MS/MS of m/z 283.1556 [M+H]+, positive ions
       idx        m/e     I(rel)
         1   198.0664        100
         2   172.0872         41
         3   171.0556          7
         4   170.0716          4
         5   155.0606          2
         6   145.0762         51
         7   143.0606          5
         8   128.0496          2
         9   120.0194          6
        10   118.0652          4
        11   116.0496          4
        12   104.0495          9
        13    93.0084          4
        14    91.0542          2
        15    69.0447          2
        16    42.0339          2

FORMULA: C16H18N4O
SMILES: CC1(NC(=O)Nc2cnc(-c3ccccc3)nc2)CCC1
INSTRUMENT: Orbitrap ID-X
COLLISION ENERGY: 60% (normalized)
